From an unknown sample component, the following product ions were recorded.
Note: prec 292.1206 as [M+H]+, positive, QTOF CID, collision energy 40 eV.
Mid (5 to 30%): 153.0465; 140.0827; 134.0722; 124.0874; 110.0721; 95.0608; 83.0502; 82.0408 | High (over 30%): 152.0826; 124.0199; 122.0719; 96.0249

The [M+H]+ assignment implies a neutral mass of 292.1206 - 1.0073 = 291.1133 Da.
Formula: C13H14FN5O2, +0.6 ppm, RDBE 9 (one of 30 candidates at 10 ppm).
With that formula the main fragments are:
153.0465 C7H6FN2O+, loss of C6H9N3O
124.0874 C6H10N3+, loss of C7H5FN2O2
124.0199 C6H3FNO+, loss of C7H12N4O
96.0249 C5H3FN+, loss of C8H12N4O2
95.0608 C5H7N2+, loss of C8H8FN3O2
83.0502 C5H7O+, loss of C8H8FN5O
Annotation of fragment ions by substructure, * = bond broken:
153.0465 *CNC(=O)c1ncccc1F
124.0199 *C(=O)c1ncccc1F
96.0249 *c1ncccc1F
83.0502 *CC1CCOC1*
Solution: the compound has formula C13H14FN5O2 and SMILES O=C(NCC1CCOC1c1ncn[nH]1)c1ncccc1F.
